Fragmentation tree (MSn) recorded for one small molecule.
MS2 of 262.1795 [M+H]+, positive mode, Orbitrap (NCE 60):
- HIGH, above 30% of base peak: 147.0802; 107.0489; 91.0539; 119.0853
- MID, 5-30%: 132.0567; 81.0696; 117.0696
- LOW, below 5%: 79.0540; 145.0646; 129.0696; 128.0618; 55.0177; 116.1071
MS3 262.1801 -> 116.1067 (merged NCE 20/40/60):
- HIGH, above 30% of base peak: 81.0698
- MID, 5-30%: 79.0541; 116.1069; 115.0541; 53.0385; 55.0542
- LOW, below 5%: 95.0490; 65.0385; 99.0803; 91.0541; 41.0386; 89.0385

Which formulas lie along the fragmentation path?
C16H24NO2+ -(C10H10O)-> C6H14NO+
{"formula": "C16H23NO2", "smiles": "Oc1ccc2c(c1)C(NC1CCC(O)CC1)CCC2"}
